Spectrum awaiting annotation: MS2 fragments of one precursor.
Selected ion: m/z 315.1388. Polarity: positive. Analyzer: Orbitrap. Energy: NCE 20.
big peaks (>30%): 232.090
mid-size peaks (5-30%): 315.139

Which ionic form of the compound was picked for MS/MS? [M+H]+. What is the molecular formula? C15H18N6S. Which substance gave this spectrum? 3-{4-[(1-methyl-1H-1,2,4-triazol-5-yl)methyl]piperazin-1-yl}-1,2-benzothiazole. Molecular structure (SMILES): n1cnc(CN2CCN(c3nsc4ccccc34)CC2)n1C.
